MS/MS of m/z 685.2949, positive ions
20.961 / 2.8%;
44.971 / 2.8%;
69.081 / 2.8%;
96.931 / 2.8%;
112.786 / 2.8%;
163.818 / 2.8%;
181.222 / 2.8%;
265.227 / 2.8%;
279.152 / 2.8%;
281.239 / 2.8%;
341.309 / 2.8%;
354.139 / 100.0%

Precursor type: [2M+Na]+. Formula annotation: C17H21N3O4. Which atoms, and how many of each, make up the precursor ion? C34H42N6NaO8+. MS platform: Bruker timsTOF Pro 2. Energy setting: 40 eV. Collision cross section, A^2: 258.0.
